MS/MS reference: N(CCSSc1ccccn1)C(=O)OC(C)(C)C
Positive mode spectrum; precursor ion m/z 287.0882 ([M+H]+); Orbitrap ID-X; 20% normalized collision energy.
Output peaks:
(187.0355, 100); (141.9778, 78); (231.0254, 37); (170.0091, 21); (143.9934, 13); (112.0213, 6); (88.0391, 3)
